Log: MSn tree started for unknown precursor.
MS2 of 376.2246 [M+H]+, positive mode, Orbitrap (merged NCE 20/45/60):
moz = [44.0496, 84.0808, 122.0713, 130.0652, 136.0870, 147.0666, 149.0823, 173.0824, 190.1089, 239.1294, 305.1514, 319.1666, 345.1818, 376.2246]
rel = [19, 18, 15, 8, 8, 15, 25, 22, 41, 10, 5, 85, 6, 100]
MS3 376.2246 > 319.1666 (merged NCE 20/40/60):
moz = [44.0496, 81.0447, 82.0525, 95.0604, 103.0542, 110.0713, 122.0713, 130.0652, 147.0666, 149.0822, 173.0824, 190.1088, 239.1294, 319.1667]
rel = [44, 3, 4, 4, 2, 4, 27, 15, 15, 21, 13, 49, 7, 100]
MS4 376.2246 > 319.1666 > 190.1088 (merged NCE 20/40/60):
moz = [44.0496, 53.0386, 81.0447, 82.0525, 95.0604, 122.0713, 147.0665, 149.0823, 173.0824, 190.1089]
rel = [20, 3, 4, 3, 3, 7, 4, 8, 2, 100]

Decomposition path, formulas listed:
C21H26N7+ -(C3H7N)-> C18H19N6+ -(C9H7N)-> C9H12N5+
Proposed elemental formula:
C21H25N7
Any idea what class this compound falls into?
Piperazines
Structure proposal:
n1[nH]c(C)cc1Nc1cc(N2CCN(C)CC2)nc(C=Cc2ccccc2)n1
